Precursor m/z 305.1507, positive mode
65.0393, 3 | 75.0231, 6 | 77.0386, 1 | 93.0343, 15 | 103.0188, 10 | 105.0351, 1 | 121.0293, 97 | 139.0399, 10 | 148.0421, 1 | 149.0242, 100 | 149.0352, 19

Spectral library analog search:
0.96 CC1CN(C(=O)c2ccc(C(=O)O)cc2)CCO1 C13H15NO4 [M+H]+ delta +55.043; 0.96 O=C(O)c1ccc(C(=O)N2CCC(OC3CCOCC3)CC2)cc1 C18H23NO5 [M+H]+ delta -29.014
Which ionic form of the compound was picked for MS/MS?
[M+H]+
Candidate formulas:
C17H16N6 (-0.7 ppm), C14H25O5P (-1.8 ppm), C16H20N2O4 (+3.7 ppm), C12H24F3O3P (+6.3 ppm); 31 CHNOPSFCl formulas within 10 ppm
Empirical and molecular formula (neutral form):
C16H20N2O4
Peak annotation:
149.0242 C8H5O3+; 121.0293 C7H5O2+; 103.0188 C7H3O+; 93.0343 C6H5O+; 75.0231 C6H3+
Can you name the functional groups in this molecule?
carboxylic acid; amide; benzene ring; piperidine
Give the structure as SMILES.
CC(=O)N(C)C1CCN(C(=O)c2ccc(C(=O)O)cc2)CC1
Molecule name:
4-[4-(N-methylacetamido)piperidine-1-carbonyl]benzoic acid
Instrument:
Bruker timsTOF Pro 2
CE:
60 eV
